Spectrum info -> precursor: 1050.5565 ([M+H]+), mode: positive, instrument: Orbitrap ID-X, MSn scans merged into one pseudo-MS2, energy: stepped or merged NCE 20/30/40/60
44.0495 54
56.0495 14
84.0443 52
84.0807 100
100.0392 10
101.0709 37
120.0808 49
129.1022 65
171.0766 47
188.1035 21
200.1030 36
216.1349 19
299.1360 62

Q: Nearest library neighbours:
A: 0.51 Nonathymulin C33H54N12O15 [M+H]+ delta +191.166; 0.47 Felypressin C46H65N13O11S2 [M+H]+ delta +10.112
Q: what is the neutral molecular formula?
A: C46H75N13O15
Q: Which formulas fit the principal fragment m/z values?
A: 216.1349 C9H18N3O3+, 188.1035 C7H14N3O3+, 171.0766 C7H11N2O3+, 129.1022 C6H13N2O+, 120.0808 C8H10N+, 84.0807 C5H10N+, 84.0443 C4H6NO+, 44.0495 C2H6N+
Q: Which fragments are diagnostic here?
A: 120.0808 = phenylalanine immonium
Q: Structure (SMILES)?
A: CC(=O)NCC(=O)NC(C)C(=O)NC(CCC(N)=O)C(=O)NC(Cc1ccccc1)C(=O)NC(CO)C(=O)NC(CCCCN)C(=O)NC(C(=O)NC(C)C(=O)NC(C)C(=O)NC(CCCCN)C(=O)O)C(C)O
